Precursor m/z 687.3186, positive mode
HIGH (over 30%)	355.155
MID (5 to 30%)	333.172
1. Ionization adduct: [2M+Na]+
2. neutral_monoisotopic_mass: 332.1649
3. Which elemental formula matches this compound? C17H21FN4O2
4. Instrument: Bruker timsTOF Pro 2
5. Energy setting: 20/40/60 eV combined
6. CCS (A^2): 260.3
